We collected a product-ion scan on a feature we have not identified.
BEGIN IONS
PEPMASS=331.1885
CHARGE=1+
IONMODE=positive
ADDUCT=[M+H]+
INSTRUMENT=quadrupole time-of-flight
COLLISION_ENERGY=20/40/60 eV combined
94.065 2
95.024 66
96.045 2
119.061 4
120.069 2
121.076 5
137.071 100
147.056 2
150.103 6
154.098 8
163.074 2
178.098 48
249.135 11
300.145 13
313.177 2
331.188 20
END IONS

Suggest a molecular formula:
C16H22N6O2
Annotation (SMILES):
CCCn1cc(C(=O)NC2CC(=O)N(C)C2c2ccnn2C)cn1
